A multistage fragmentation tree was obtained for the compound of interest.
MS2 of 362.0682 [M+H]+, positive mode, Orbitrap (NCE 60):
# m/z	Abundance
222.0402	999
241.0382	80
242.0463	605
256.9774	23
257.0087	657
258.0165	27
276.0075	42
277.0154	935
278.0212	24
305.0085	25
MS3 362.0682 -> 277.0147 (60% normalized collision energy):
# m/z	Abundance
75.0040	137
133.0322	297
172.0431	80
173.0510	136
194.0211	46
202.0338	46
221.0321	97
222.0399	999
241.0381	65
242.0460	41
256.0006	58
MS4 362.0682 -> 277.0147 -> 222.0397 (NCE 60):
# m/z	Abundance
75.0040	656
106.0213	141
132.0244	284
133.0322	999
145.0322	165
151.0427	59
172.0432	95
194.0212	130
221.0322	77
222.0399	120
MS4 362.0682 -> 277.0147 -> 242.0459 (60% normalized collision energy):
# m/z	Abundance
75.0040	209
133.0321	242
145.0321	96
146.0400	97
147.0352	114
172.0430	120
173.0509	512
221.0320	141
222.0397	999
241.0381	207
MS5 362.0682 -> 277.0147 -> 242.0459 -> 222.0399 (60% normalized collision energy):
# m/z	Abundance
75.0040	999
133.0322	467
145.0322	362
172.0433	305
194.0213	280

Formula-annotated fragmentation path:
C15H13ClF4N3O+ -(C4H7NO)-> C11H6ClF4N2+ -(ClFH)-> C11H5F3N2+
C15H13ClF4N3O+ -(C4H7NO)-> C11H6ClF4N2+ -(Cl)-> C11H6F4N2+ -(FH)-> C11H5F3N2+
Question: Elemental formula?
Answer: C15H12ClF4N3O
Question: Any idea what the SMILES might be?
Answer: Cn1cc(C(F)(F)F)nc1-c1cc(C(=O)NC2CC2)c(Cl)cc1F
Question: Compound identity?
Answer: 2-chloro-N-cyclopropyl-4-fluoro-5-[1-methyl-4-(trifluoromethyl)-1H-imidazol-2-yl]benzamide
